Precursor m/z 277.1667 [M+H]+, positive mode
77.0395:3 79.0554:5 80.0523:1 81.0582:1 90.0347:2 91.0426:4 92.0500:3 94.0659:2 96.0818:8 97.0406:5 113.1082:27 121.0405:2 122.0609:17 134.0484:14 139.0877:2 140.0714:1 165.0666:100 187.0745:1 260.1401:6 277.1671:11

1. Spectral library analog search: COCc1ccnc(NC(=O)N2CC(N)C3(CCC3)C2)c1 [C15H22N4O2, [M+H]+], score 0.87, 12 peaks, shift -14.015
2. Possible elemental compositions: C14H20N4O2 (+2.9 ppm), C12H25N2O3P (-3.1 ppm), C9H21ClN8 (+6.0 ppm), C11H24N4O2S (-9.3 ppm); 9 CHNOPSFCl formulas within 10 ppm
3. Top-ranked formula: C14H20N4O2
4. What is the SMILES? COCc1ccnc(NC(=O)N2CC3CCC3(N)C2)c1
5. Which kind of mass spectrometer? Bruker timsTOF Pro 2
6. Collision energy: 20/40/60 eV combined
7. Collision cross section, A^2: 169.3
